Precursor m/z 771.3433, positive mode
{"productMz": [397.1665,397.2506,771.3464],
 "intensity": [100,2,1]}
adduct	[2M+Na]+
neutral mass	374.1776
formula	C19H26N4O2S
precursor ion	C38H52N8NaO4S2+
fragments	397.1665 C19H26N4NaO2S+
instrument	Bruker timsTOF Pro 2
collision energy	20/40/60 eV combined
ccs	283.6
